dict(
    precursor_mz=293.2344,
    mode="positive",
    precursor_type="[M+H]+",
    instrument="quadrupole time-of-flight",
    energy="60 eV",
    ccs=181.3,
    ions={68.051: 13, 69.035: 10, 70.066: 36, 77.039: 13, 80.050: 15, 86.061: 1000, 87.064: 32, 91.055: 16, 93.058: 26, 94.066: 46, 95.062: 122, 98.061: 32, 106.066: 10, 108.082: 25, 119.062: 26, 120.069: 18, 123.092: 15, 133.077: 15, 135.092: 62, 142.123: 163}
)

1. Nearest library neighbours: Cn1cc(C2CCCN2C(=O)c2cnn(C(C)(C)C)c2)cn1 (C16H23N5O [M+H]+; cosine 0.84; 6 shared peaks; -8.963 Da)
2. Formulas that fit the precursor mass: C13H29FN4O2 (-1.1 ppm), C16H28N4O (+2.8 ppm), C14H33N2O2P (-2.9 ppm), C15H33ClN2O (-3.5 ppm); 7 CHNOPSFCl formulas within 10 ppm
3. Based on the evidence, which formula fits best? C16H28N4O
4. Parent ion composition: C16H29N4O+
5. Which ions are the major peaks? 142.123 C8H16NO+, 95.062 C5H7N2+, 86.061 C4H8NO+
6. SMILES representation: CC(C)CNC(=O)CCCN1CCC(c2cnn(C)c2)C1
